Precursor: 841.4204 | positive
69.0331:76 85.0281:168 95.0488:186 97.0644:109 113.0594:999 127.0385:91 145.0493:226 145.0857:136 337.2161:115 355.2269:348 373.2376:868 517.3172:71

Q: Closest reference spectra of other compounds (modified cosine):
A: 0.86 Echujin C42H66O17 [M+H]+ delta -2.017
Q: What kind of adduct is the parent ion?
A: [M+H]+
Q: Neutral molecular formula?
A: C42H64O17
Q: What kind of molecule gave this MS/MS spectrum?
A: Organic oxygen compounds > Organooxygen compounds > Carbohydrates and carbohydrate conjugates
Q: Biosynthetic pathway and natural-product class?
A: Terpenoids > Steroids > Cardenolides
Q: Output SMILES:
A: COC1CC(OC2CCC3(C)C(CCC45CCC(C6=CC(=O)OC6)C(C)(CCC43)C5=O)C2)OC(C)C1OC1OC(COC2OC(CO)C(O)C(O)C2O)C(O)C(O)C1O
Q: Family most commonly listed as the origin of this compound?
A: Apocynaceae
Q: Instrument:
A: Orbitrap ID-X
Q: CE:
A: merged NCE 20/30/60
